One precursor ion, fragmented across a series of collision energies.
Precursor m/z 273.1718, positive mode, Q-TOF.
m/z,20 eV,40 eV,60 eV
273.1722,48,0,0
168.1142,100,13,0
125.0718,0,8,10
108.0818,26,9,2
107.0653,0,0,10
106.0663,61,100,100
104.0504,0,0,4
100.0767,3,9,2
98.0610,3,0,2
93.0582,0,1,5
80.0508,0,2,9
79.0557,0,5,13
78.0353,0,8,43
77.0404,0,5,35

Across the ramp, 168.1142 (C8H14N3O+) is the base peak at the low end and 106.0663 (C7H8N+) at the high end.
ADDUCT: [M+H]+
FRAGMENTS: 168.1142 C8H14N3O+, 108.0818 C7H10N+, 106.0663 C7H8N+, 78.0353 C5H4N+, 77.0404 C6H5+
FORMULA: C15H20N4O
SMILES: CC(c1cccnc1)N1CCOC(Cn2cccn2)C1
